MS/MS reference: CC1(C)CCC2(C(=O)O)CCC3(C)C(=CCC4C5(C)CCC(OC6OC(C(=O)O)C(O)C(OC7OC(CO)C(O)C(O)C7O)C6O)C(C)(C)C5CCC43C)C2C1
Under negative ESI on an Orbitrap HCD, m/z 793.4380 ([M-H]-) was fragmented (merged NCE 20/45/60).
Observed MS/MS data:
59.013; 100
71.014; 60
83.014; 23
85.029; 36
89.024; 52
95.013; 20
99.008; 18
101.024; 48
111.009; 44
113.024; 71
139.003; 21
455.352; 19
